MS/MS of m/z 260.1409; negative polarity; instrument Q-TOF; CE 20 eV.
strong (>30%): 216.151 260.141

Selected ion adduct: [M-H]-. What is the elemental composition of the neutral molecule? C14H19N3O2. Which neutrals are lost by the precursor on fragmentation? CO2 (carbon dioxide) to 216.151. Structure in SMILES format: CC1(C(=O)O)CCCN(c2ccnc(C3CC3)n2)C1.
